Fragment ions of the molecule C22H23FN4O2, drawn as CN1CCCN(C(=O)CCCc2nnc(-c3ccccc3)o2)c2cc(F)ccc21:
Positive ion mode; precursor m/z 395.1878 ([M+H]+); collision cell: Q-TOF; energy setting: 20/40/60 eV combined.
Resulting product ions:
m_z 395.188; height 39
m_z 215.082; height 100
m_z 187.087; height 44
m_z 181.114; height 6
m_z 166.091; height 4
m_z 153.083; height 2
m_z 130.066; height 2
m_z 119.061; height 3
m_z 105.034; height 15
m_z 104.050; height 3
m_z 77.039; height 4
CCS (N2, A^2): 189.3
